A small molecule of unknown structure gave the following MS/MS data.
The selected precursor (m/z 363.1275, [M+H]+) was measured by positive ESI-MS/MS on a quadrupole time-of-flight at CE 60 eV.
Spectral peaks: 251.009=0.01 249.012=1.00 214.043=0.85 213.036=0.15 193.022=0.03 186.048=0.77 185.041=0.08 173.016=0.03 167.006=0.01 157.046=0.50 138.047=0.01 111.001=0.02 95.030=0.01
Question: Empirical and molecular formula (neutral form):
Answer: C19H20ClFN2O2
Question: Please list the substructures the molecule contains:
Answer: amide, secondary amine, benzene ring, piperidine, aryl fluoride, aryl chloride
Question: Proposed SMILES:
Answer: CNC1CCN(C(=O)c2cc(Cl)ccc2Oc2ccc(F)cc2)CC1
